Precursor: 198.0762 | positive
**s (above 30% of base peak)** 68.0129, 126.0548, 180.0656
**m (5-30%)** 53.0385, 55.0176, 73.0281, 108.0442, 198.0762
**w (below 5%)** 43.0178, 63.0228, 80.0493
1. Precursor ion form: [M+H]+
2. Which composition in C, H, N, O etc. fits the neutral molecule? C9H11NO4
3. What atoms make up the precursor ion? C9H12NO4+
4. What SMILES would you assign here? Cc1cc(O)cc(=O)n1CCC(=O)O
5. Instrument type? Orbitrap ID-X, MSn scans merged into one pseudo-MS2
6. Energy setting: NCE 20/30/40/60 merged
